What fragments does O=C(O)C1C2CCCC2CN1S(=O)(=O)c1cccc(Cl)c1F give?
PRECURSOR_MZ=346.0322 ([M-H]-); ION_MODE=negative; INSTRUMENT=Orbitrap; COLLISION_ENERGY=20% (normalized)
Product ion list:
  126.9950 ... 2
  128.9908 ... 7
  152.0710 ... 20
  190.9569 ... 100
  346.0318 ... 6
